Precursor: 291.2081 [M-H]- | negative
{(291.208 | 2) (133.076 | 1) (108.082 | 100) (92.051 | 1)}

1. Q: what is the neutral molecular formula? C17H28N2O2
2. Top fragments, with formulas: 108.082 C7H10N-
3. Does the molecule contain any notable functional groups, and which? amide; alcohol
4. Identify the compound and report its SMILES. CC(C)(CNC(=O)c1cc[nH]c1C(C)C)C1(O)CCCC1
5. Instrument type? Bruker timsTOF Pro 2
6. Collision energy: 40 eV
7. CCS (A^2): 176.4
